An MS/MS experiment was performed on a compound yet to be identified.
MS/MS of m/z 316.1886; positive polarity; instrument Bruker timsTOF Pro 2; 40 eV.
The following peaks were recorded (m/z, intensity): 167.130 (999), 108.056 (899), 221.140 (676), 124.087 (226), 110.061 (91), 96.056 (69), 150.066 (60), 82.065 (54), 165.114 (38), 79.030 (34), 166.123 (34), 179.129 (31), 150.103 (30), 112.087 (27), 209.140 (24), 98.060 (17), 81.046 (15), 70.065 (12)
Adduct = [M+H]+
Formula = C15H21N7O
Smiles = CC(C)c1nnc2n1CCN(C(=O)CCNc1ncccn1)C2
